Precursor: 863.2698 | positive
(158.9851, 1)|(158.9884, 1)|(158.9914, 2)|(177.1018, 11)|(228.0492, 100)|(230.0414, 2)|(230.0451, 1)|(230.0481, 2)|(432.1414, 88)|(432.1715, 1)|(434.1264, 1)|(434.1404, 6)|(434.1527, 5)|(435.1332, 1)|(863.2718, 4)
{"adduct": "[2M+H]+", "formula": "C21H22FN3O4S", "smiles": "O=C(Nc1cccc(N2CCCC2=O)c1)C1CCCN1S(=O)(=O)c1ccc(F)cc1", "instrument": "Bruker timsTOF Pro 2", "collision_energy": "stepped 20/40/60 eV", "ccs": "277.4"}
